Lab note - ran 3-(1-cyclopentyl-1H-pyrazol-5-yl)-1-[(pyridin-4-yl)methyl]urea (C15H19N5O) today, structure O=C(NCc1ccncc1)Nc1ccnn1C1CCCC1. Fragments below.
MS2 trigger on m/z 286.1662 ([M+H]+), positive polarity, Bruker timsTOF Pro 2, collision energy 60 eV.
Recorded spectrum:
80.0496: 12 (C5H6N+); 84.0561: 13 (C3H6N3+); 92.0497: 12 (C6H6N+); 93.0575: 100 (C6H7N+); 107.0605: 10 (C6H7N2+); 110.0346: 3 (C4H4N3O+); 117.0448: 2 (C7H5N2+); 135.0554: 51 (C7H7N2O+)
CCS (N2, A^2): 177.7
